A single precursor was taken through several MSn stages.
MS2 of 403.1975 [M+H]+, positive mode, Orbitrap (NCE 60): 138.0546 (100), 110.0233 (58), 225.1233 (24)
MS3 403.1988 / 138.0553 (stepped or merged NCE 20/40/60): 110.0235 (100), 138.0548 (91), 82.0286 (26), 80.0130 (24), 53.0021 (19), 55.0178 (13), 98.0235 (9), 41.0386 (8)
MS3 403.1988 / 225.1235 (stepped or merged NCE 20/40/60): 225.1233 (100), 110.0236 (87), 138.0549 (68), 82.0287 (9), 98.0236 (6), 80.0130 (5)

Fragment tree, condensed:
C20H27N4O5+, minus C13H19N3O3 gives C7H8NO2+
C20H27N4O5+, minus C9H10N2O2 gives C11H17N2O3+
1. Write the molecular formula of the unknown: C20H26N4O5
2. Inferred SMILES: Cc1cc(N2CC34C=CC(O3)C(C(=O)NCCCN3CCOCC3)C4C2=O)no1
